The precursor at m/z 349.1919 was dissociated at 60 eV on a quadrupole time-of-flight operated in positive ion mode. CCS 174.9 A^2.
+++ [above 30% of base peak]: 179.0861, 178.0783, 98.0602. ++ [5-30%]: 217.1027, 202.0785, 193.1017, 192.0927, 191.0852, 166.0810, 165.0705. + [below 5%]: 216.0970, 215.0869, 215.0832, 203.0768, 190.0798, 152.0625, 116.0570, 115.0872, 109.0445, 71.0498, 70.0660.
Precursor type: [M+H]+. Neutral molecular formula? C22H24N2O2. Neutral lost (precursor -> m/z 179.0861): C8H14N2O2. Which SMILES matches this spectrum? C(CC(=O)NC1CCC(=O)NC1)Cc1ccc2c(c1)-c1ccccc1C2.
